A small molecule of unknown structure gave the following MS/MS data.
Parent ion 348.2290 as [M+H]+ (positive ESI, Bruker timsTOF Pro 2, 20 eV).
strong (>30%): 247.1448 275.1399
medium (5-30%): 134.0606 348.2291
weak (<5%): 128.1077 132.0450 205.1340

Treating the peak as [M+H]+ leaves a neutral of 348.2290 - 1.0073 = 347.2217 Da.
Only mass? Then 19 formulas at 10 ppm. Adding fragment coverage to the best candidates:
C12H29N9OS +0.4 ppm, 86%
C19H29N3O3 +2.4 ppm, 100%
C14H30ClN7O +4.9 ppm, 86%
C13H30N7O2P +5.4 ppm, 86%
Since C19H29N3O3 explains more fragment intensity than any rival, it was chosen (+2.4 ppm, RDBE 7).
Peak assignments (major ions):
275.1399 C15H19N2O3+, loss of diethylamine (C4H11N)
247.1448 C14H19N2O2+, loss of C5H11NO
205.1340 C12H17N2O+, loss of C7H13NO2
134.0606 C8H8NO+, loss of C11H22N2O2
132.0450 C8H6NO+, loss of C11H24N2O2
Interpreted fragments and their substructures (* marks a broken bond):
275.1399 *C(=O)c1ccccc1NCC(=O)N1CC(C)OC(C)C1
247.1448 *c1ccccc1NCC(=O)N1CC(C)OC(C)C1
205.1340 *CNc1ccccc1C(=O)N(CC)CC
Match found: C19H29N3O3 / CCN(CC)C(=O)c1ccccc1NCC(=O)N1CC(C)OC(C)C1
